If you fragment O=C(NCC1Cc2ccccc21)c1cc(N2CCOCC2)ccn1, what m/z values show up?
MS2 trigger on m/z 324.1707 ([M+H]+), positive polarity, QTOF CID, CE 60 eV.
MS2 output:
91.0543:578 93.0446:56 115.0544:999 117.0702:353 119.0608:60 163.0870:207
CCS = 176.3
